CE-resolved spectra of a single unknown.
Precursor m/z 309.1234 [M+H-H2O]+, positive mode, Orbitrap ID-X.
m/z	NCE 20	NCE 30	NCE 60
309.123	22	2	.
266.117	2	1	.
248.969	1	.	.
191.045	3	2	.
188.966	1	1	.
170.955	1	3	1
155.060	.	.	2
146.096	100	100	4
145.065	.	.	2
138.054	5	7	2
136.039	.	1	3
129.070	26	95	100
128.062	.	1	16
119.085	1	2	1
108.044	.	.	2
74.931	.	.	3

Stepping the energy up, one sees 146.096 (C10H12N+) lose its lead to 129.070 (C10H9+).
Q: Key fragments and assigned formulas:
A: 146.096 C10H12N+; 129.070 C10H9+; 128.062 C10H8+
Q: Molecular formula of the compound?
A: C18H18N2O4
Q: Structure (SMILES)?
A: O=C(NCC1(O)CCc2ccccc21)Nc1ccc2c(c1)OCO2
